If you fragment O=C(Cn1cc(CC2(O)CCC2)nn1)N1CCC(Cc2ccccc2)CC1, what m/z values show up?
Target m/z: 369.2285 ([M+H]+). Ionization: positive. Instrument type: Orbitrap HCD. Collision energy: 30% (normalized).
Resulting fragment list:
Mass	Abund
56.0494	4
81.0697	6
82.0650	5
91.0541	12
109.0647	8
117.0698	4
120.0807	44
122.0964	14
129.0698	4
138.0913	8
157.1010	4
174.1278	100
176.1434	44
188.1434	41
202.1226	12
216.1385	36
233.1651	10
323.2116	7
351.2176	92
